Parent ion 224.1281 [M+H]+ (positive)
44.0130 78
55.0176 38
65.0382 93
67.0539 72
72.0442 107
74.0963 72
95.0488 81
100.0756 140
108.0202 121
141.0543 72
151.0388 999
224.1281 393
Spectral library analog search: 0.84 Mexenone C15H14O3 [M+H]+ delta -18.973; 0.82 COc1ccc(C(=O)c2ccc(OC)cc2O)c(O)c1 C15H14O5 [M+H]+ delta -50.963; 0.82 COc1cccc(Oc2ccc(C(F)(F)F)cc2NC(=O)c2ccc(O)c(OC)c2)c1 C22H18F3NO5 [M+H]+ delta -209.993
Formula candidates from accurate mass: C12H17NO3 (-0.1 ppm), C10H19F2NS (+0.9 ppm), C7H18ClN5O (+3.7 ppm), C6H18N5O2P (+4.5 ppm)
Chemical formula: C12H17NO3
MS2 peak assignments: 151.0388 C8H7O3+, 108.0202 C6H4O2+, 100.0756 C5H10NO+, 95.0488 C6H7O+, 74.0963 C4H12N+, 72.0442 C3H6NO+, 67.0539 C5H7+, 65.0382 C5H5+
Molecule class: Benzenoids > Phenols > Methoxyphenols
Connectivity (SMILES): CCN(CC)C(=O)c1ccc(O)c(OC)c1
Identify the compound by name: Ethamivan
Instrument: Orbitrap ID-X
CE: stepped or merged NCE 20/30/60
